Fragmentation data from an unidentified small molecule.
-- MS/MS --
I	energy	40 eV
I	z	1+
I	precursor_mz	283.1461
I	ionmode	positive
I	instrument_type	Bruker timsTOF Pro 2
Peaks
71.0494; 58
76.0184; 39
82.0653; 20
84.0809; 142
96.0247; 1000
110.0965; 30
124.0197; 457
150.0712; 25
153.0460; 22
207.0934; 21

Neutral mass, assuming [M+H]+: 283.1461 - 1.0073 = 282.1388 Da.
There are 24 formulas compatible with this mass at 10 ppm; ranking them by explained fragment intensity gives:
C14H19FN2O3 +3.0 ppm, 100%
C14H22N2O2S -4.9 ppm, 74%
C12H16F2N6 -5.8 ppm, 74%
C9H22N4O4S +9.4 ppm, 73%
C17H18N2O2 +7.1 ppm, 44%
With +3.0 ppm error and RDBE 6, C14H19FN2O3 fits the fragments better than the alternatives.
Fragment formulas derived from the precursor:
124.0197 C6H3FNO+, loss of C8H17NO2
96.0247 C5H3FN+, loss of C9H17NO3
84.0809 C5H10N+, loss of C9H10FNO3
76.0184 C5H2N+, loss of C9H18FNO3
71.0494 C4H7O+, loss of C10H13FN2O2
Which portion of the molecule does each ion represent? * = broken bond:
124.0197 *C(=O)c1ccc(F)cn1
96.0247 *c1ccc(F)cn1
76.0184 *c1ccc(*)nc1
Confirmed: COCC1CN(C(=O)c2ccc(F)cn2)CC(C)(C)O1 (C14H19FN2O3).
